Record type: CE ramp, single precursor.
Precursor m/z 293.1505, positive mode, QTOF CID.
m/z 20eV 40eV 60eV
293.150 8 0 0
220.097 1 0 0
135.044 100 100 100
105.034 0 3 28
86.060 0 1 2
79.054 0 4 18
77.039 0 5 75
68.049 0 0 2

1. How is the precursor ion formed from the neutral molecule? [M+H]+
2. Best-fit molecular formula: C15H20N2O4
3. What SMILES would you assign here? CCN(Cc1ccc2c(c1)OCO2)C(=O)C1CC(O)CN1
